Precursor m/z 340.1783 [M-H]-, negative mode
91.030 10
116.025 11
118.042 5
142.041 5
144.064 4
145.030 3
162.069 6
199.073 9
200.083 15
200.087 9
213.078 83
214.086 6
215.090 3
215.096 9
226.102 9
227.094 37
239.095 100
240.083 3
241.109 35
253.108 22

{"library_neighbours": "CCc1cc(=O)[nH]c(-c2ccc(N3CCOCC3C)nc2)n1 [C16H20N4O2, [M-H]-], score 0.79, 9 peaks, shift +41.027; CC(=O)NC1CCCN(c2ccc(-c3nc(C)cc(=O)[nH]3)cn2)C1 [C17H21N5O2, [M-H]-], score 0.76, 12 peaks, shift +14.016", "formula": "C18H23N5O2", "fragments": "241.109 C13H13N4O-, 239.095 C13H11N4O-, 227.094 C12H11N4O-, 215.096 C11H11N4O-, 213.078 C11H9N4O-, 200.083 C11H10N3O-, 162.069 C8H8N3O-, 91.030 C5H3N2-", "smiles": "Cc1nc(-c2ccc(N3CC(C(N)=O)CCC3C)nc2)[nH]c(=O)c1C", "instrument": "Bruker timsTOF Pro 2", "collision_energy": "60 eV", "ccs": "194.2"}
